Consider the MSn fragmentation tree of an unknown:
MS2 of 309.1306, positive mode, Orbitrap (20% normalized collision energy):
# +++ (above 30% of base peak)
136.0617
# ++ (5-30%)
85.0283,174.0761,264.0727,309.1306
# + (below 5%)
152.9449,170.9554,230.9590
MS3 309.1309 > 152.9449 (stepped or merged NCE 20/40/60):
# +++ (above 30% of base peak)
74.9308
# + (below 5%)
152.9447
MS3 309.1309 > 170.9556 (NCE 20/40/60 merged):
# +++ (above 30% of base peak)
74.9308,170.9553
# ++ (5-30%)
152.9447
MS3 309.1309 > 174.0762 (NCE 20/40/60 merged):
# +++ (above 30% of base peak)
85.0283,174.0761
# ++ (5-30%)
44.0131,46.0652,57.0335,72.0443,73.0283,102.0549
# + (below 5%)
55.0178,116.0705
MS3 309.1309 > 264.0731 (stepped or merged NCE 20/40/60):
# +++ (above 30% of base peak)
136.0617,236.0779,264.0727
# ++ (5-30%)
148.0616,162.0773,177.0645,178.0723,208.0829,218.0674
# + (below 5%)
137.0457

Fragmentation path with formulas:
C12H17N6O4+ -(C5H5N5)-> C7H12NO4+
C12H17N6O4+ -(C2H7N)-> C10H10N5O4+
Identify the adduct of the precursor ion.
[M+H]+
Neutral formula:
C12H16N6O4
What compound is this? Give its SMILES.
CCNC(=O)C1OC(n2cnc3c(N)ncnc32)C(O)C1O
Chemical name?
N-ETHYL-5'-CARBOXAMIDO ADENOSINE
